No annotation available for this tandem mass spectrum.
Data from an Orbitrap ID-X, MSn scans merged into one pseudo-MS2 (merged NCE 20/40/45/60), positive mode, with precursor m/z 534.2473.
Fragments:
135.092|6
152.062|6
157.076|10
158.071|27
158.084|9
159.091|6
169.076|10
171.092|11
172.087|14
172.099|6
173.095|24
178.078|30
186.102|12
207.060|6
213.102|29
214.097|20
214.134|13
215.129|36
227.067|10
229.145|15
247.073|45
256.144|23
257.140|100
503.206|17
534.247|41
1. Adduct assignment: [M+H]+
2. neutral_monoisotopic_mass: 533.2402
3. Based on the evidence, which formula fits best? C30H30F3N5O
4. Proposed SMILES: CNC(=O)CCc1cc(-c2ccc(-c3ccc(C(F)(F)F)cc3)cc2)nn1-c1ccc(N2CCNCC2)cc1
5. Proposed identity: ILK-IN-2
